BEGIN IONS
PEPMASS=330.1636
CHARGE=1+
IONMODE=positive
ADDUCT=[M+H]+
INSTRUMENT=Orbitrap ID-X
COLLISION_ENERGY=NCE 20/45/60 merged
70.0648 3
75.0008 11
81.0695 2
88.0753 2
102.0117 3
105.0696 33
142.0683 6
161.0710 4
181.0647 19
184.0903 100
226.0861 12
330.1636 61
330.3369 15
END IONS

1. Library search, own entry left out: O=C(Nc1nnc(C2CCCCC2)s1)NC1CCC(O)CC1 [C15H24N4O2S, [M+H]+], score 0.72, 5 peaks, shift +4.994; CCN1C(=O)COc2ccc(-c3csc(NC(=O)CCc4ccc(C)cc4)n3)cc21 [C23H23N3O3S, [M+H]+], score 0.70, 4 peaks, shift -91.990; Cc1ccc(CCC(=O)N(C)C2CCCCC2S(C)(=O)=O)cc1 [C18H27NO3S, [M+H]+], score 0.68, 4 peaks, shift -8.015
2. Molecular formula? C18H23N3OS
3. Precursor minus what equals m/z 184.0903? C10H10O
4. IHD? 9
5. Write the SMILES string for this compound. CC(CC(=O)Nc1nnc(C2CCCCC2)s1)c1ccccc1
